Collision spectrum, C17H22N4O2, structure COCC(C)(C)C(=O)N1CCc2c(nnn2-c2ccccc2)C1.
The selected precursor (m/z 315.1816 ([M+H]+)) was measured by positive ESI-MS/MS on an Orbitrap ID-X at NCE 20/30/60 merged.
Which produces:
medium: m/z 109.040, 117.058, 128.050, 128.062, 129.070, 132.102 [C6H14NO2+], 145.077, 315.182 [C17H23N4O2+]
tall: m/z 55.054 [C4H7+], 87.080 [C5H11O+], 156.081, 214.098
